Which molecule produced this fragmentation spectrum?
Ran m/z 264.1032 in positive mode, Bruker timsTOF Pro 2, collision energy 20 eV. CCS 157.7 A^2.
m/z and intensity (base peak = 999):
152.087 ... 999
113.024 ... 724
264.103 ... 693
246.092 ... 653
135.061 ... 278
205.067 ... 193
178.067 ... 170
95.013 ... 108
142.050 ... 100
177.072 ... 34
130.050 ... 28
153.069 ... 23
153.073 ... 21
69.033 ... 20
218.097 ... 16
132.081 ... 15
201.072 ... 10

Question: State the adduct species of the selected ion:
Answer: [M+H]+
Question: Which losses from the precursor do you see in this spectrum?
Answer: H2O (water) to 246.092
Question: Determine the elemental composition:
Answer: C14H14FNO3
Question: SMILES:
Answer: O=C(O)C1(C(=O)NC2CC2c2cccc(F)c2)CC1
Question: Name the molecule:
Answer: 1-{[2-(3-fluorophenyl)cyclopropyl]carbamoyl}cyclopropane-1-carboxylic acid
